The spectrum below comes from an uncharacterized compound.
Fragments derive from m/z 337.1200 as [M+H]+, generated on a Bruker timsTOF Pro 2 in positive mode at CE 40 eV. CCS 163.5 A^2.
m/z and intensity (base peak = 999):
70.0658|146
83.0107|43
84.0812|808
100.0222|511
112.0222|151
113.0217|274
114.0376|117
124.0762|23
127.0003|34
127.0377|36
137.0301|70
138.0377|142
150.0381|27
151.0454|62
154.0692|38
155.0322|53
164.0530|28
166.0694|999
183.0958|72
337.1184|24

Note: [M+H]+ assumed; M = 337.1200 - 1.0073 = 336.1127 Da.
Formula: C14H19F3N2O2S, +2.4 ppm, RDBE 5 (one of 81 candidates at 10 ppm).
Which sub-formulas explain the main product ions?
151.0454 C8H9NS+, loss of C6H11F3NO2
138.0377 C7H8NS+, loss of C7H12F3NO2
114.0376 C5H8NS+, loss of C9H12F3NO2
113.0217 C3H4F3O+, loss of C11H16N2OS
84.0812 C5H10N+, loss of C9H10F3NO2S; tetrahydropyridinium (piperidine type)
83.0107 C2H2F3+, loss of C12H18N2O2S
70.0658 C4H8N+, loss of C10H12F3NO2S
Compound: 1-[2-(4-methyl-1,3-thiazol-2-yl)piperidin-1-yl]-3-(2,2,2-trifluoroethoxy)propan-1-one. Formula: C14H19F3N2O2S. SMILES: Cc1csc(C2CCCCN2C(=O)CCOCC(F)(F)F)n1.
